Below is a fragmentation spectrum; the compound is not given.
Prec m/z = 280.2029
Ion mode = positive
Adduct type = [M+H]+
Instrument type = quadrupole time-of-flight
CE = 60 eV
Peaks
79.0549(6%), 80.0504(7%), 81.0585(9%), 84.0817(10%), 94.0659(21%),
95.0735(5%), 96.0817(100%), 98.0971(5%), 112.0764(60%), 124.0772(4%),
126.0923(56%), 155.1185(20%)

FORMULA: C15H25N3O2
SMILES: C=CCN(CC=C)C(=O)CN1CCC(C(=O)NC)CC1
